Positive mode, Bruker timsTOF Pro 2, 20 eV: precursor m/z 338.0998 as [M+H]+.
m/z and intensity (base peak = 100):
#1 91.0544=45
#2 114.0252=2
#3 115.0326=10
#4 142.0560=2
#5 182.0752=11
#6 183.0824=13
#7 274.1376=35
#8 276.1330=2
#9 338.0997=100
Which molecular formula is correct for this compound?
C15H19N3O2S2
What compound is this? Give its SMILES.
Cc1cnc(N2CCN(S(=O)(=O)Cc3ccccc3)CC2)s1
